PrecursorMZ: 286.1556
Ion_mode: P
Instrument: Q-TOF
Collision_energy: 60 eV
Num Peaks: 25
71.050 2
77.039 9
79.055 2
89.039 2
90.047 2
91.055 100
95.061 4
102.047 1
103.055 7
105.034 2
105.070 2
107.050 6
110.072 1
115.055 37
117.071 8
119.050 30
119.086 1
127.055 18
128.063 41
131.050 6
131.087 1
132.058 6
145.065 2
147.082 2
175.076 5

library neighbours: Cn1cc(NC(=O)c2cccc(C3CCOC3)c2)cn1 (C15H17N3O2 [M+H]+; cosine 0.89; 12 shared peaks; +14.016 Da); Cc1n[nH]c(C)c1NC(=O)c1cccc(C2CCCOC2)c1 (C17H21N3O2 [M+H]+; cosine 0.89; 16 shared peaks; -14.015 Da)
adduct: [M+H]+
candidate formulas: C13H20FN3O3 (-1.9 ppm), C16H19N3O2 (+2.1 ppm), C11H25FNO4P (-7.7 ppm); 21 CHNOPSFCl formulas within 10 ppm
formula: C16H19N3O2
precursor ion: C16H20N3O2+
groups: amide, benzene ring, pyrazole
name: N-(3,5-dimethyl-1H-pyrazol-4-yl)-3-(oxolan-3-yl)benzamide
smiles: Cc1n[nH]c(C)c1NC(=O)c1cccc(C2CCOC2)c1
